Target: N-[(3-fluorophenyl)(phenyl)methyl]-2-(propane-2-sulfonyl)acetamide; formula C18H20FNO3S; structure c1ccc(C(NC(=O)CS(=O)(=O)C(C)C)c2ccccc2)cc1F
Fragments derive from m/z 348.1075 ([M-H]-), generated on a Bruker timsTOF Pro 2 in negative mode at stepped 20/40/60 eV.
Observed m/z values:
• mz:63.963 ab:0.18 O2S-
• mz:77.978 ab:0.04 CH2O2S-
• mz:78.986 ab:1.00 CH3O2S-
• mz:121.033 ab:0.96 C4H9O2S-
• mz:226.068 ab:0.10 C14H9FNO-
• mz:348.108 ab:0.08 C18H19FNO3S-
CCS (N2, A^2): 181.8
